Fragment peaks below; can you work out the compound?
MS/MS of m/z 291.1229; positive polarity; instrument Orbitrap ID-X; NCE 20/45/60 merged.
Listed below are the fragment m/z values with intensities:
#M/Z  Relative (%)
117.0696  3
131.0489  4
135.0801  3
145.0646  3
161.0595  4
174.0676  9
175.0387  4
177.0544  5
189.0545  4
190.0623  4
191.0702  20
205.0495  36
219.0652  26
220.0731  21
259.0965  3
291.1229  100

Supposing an [M+H]+ ion, M works out to 291.1229 - 1.0073 = 290.1156 Da.
Accurate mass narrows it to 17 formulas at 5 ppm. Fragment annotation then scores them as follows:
C16H18O5 +0.7 ppm, 100%
C14H20F2O2S +1.4 ppm, 87%
C9H18N6O3S -1.7 ppm, 95%
Peak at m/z 145.0646: consistent with C10H9O+ from C16H18O5, impossible for C9H18N6O3S.
Chosen: C16H18O5. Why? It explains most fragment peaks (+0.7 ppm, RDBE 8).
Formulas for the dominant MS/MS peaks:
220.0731 C12H12O4+, loss of C4H7O
219.0652 C12H11O4+, loss of C4H8O
205.0495 C11H9O4+, loss of C5H10O
191.0702 C11H11O3+, loss of C5H8O2
190.0623 C11H10O3+, loss of C5H9O2
189.0545 C11H9O3+, loss of C5H10O2
177.0544 C10H9O3+, loss of C6H10O2
174.0676 C11H10O2+, loss of C5H9O3
161.0595 C10H9O2+, loss of C6H10O3
Each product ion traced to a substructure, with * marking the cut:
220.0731 *Cc1c(OC)cc2oc(=O)ccc2c1OC
219.0652 *Cc1c(OC)cc2oc(=O)ccc2c1OC
205.0495 *c1c(OC)cc2oc(=O)ccc2c1OC
So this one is (-)-Toddanol, C16H18O5, with SMILES C=C(C)C(O)Cc1c(OC)cc2oc(=O)ccc2c1OC.
Which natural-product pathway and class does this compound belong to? Shikimates and Phenylpropanoids / Coumarins / Simple coumarins
